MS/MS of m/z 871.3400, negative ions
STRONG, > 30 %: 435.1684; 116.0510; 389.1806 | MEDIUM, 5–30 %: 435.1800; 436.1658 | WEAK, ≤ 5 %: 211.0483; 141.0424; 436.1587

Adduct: [2M-H]-
Neutral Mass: 436.1745
Formula: C21H26F2N4O2S
Fragments: 116.0510 C8H6N-
Smiles: C1CC(N(C)CC(F)F)CCN1C(=O)C1CSCN1C(=O)c1c[nH]c2ccccc12
Name: N-(2,2-difluoroethyl)-1-[3-(1H-indole-3-carbonyl)-1,3-thiazolidine-4-carbonyl]-N-methylpiperidin-4-amine
Instrument: Bruker timsTOF Pro 2
Collision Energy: 60 eV
Ccs: 276.3
